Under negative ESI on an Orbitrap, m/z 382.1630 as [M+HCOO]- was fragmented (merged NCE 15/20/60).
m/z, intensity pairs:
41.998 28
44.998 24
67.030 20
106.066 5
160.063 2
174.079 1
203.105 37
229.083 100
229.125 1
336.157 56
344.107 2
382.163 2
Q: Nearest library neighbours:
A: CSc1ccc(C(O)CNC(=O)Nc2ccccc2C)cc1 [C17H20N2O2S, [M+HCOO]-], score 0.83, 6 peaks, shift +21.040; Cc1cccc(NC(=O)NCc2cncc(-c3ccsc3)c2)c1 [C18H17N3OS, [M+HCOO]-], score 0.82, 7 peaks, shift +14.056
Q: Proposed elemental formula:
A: C17H19N7O
Q: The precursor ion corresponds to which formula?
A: C18H20N7O3-
Q: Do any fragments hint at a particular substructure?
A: 41.998 = cyanate
Q: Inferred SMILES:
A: Cc1ccc(NC(=O)NCCNc2ccc(-n3cccn3)nn2)cc1
